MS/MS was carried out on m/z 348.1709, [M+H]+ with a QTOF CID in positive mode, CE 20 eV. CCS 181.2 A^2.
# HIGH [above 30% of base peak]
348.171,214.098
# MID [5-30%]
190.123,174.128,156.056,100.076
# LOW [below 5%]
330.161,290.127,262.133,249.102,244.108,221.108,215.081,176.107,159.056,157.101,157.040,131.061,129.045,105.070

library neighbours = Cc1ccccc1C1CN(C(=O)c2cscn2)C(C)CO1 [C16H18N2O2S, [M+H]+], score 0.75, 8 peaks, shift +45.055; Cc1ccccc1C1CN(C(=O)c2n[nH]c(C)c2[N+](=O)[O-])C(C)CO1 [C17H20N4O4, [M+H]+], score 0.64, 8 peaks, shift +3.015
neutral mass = 347.1634
formula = C21H21N3O2
diagnostic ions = 100.076 = methylene-morpholinium
groups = amide, benzene ring, morpholine
smiles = CC1COC(c2ccccc2)C(C)N1C(=O)c1cnc2ccccc2n1
